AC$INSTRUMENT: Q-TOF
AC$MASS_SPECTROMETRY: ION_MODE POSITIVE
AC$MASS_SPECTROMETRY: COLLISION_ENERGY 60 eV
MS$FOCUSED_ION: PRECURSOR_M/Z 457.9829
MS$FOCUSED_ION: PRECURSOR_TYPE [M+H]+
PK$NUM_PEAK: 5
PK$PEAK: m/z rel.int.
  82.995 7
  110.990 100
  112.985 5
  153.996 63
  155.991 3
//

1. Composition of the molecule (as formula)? C16H16BrN3O4S2
2. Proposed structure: NC(=O)c1ccc(C(=O)N2CCN(S(=O)(=O)c3cccc(Br)c3)CC2)s1
3. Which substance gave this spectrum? 5-[4-(3-bromobenzenesulfonyl)piperazine-1-carbonyl]thiophene-2-carboxamide
